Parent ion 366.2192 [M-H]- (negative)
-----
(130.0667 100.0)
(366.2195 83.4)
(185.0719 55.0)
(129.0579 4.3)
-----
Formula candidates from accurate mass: C22H29N3O2 (+1.4 ppm), C19H33ClF3N (+3.0 ppm), C17H29F4N3O (+4.9 ppm); 33 CHNOPSFCl formulas within 10 ppm
Neutral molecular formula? C22H29N3O2
Which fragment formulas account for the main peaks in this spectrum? 185.0719 C11H9N2O-, 130.0667 C9H8N-, 129.0579 C9H7N-
Predicted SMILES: O=C(NCCc1cccc2[nH]ccc12)N1CC2(CCOCC2)C2CCCC21
Which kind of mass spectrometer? Bruker timsTOF Pro 2
Energy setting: 40 eV
CCS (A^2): 184.9
